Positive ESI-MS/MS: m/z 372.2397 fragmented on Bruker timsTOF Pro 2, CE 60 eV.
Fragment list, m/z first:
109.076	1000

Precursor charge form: [M+H]+
Which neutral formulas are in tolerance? C20H29N5O2 (+0.8 ppm), C20H34FNO2S (+8.1 ppm), C17H33N5O2S (-8.3 ppm), C15H27F2N9 (-9.0 ppm); 29 CHNOPSFCl formulas within 10 ppm
Write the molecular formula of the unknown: C20H29N5O2
Annotation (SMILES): COCCn1nccc1C12CCC(C1)C2C(=O)N(C)Cc1cnn(C)c1C
